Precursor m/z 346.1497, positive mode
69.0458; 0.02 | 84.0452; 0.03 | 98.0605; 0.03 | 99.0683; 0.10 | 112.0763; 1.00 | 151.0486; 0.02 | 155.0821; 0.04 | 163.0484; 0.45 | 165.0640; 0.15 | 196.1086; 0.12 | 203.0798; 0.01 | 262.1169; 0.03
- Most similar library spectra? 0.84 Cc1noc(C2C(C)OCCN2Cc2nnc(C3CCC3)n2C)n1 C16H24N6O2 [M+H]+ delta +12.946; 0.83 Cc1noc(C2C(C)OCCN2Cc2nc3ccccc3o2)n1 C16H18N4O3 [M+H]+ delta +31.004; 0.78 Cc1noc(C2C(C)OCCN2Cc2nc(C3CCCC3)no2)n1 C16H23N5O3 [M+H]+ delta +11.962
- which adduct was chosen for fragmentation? [M+H]+
- Which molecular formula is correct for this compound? C14H18F3N5O2
- Product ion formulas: 196.1086 C9H14N3O2+; 165.0640 C6H8F3N2+; 163.0484 C6H6F3N2+; 155.0821 C7H11N2O2+; 112.0763 C6H10NO+
- Which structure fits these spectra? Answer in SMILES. Cc1noc(C2C(C)OCCN2Cc2nccn2CC(F)(F)F)n1
- Instrument: Bruker timsTOF Pro 2
- Collision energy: 40 eV
- CCS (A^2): 170.7
